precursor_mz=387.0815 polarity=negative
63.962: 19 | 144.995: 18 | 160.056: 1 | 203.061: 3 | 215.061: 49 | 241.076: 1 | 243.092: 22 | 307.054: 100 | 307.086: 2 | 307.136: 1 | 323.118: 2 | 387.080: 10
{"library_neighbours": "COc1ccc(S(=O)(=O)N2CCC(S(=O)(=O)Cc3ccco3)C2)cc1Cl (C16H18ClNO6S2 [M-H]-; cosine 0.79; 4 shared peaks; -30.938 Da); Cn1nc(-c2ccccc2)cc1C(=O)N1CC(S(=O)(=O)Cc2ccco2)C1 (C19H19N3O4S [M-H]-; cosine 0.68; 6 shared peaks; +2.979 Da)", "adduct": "[M-H]-", "candidate_formulas": "C19H17FN2O4S (-1.4 ppm), C12H22F5O4PS (-2.3 ppm), C19H20ClF3OS (+3.2 ppm), C12H23ClFN4O3PS (-3.4 ppm), C14H20F4N2O2S2 (-3.8 ppm); 95 CHNOPSFCl formulas within 5 ppm", "formula": "C19H17FN2O4S", "precursor_ion": "C19H16FN2O4S-", "smiles": "O=C(c1cc(-c2ccc(F)cc2)c[nH]1)N1CC(S(=O)(=O)Cc2ccco2)C1", "instrument": "Orbitrap ID-X", "collision_energy": "NCE 20"}
